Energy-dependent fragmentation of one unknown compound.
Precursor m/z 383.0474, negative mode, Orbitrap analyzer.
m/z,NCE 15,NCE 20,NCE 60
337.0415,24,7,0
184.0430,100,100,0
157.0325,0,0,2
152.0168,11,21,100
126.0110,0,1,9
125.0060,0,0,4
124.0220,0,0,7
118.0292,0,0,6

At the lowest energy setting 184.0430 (C8H10NO2S-) is the base peak; at the highest, 152.0168 (C7H6NOS-) is.
ADDUCT: [M+HCOO]-
FRAGMENTS: 337.0415 C15H14ClN2O3S-; 184.0430 C8H10NO2S-; 152.0168 C7H6NOS-
FORMULA: C15H15ClN2O3S
SMILES: COC(=O)c1c(NC(=O)Nc2cccc(Cl)c2)sc(C)c1C
NAME: methyl 2-{[(3-chloroanilino)carbonyl]amino}-4,5-dimethyl-3-thiophenecarboxylate
